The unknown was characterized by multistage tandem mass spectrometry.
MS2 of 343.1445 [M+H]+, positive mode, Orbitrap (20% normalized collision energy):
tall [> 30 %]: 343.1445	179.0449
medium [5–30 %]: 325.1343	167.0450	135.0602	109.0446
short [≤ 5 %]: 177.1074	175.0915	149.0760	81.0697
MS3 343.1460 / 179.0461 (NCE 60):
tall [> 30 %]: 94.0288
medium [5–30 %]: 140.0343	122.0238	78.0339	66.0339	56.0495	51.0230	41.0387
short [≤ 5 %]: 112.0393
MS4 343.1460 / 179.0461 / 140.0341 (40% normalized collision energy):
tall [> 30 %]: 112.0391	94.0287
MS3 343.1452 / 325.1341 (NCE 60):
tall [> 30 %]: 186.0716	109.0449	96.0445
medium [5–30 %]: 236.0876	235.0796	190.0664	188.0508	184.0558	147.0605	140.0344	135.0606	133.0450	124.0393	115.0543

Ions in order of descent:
C19H20FN2O3+, minus C11H13F gives C8H7N2O3+, minus C2HN gives C6H6NO3+
C19H20FN2O3+, minus H2O gives C19H18FN2O2+
formula	C19H19FN2O3
smiles	O=C(O)c1cccc(C(=O)N2CCCCC2Cc2ccc(F)cc2)n1
